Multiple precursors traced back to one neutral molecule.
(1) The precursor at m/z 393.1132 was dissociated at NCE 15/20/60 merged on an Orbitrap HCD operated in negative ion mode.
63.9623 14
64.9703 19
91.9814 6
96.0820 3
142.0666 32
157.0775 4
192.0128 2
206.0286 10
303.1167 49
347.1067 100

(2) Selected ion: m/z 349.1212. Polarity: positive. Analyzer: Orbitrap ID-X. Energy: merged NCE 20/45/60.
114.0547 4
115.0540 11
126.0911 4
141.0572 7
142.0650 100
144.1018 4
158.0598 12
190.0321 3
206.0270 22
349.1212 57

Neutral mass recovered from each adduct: 348.1150 from 393.1132 as [M+HCOO]-; 348.1139 from 349.1212 as [M+H]+.
Formula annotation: C17H20N2O4S. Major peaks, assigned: from the [M+H]+ precursor, 206.0270 C10H8NO2S+; 144.1018 C7H14NO2+; 142.0650 C10H8N+; 126.0911 C7H12NO+; 114.0547 C5H8NO2+. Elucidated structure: CCC1C(C(=O)O)CCN1S(=O)(=O)c1c(C)ccc2cccnc12.
